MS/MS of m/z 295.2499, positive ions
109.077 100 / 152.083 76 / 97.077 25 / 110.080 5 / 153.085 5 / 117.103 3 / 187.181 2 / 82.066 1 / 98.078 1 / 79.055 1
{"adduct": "[M+H]+", "candidate_formulas": "C13H31FN4O2 (-1.6 ppm), C16H30N4O (+2.2 ppm), C9H27FN10 (+7.5 ppm)", "formula": "C16H30N4O", "fragments": "152.083 C7H10N3O+; 109.077 C6H9N2+; 97.077 C5H9N2+", "smiles": "Cc1n[nH]c(C)c1CNC(=O)N(CC(C)C)CC(C)(C)C", "instrument": "Bruker timsTOF Pro 2", "collision_energy": "40 eV", "ccs": "180.6"}
